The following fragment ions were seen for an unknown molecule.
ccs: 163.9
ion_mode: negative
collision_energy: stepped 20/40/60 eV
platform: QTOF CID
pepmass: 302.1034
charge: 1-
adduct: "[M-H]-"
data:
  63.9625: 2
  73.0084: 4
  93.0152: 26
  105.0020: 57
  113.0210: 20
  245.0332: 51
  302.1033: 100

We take [M-H]-, so the intact neutral weighs 302.1034 + 1.0073 = 303.1107 Da.
38 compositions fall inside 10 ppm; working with C14H19F2NO2S (+0.7 ppm; RDBE 5).
Fragments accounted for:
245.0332 C10H9F2NO2S-, loss of C4H9
113.0210 C6H3F2-, loss of C8H15NO2S
105.0020 C3H5O2S-, loss of C11H13F2N
93.0152 C6H2F-, loss of C8H16FNO2S
73.0084 C6H-, loss of C8H17F2NO2S
Substructure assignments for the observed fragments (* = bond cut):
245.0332 *C(NS(=O)(=O)C1CC1)c1ccc(F)cc1F
113.0210 *c1ccc(F)cc1F
105.0020 *S(=O)(=O)C1CC1
Assigned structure CC(C)(C)C(NS(=O)(=O)C1CC1)c1ccc(F)cc1F; molecular formula C14H19F2NO2S.
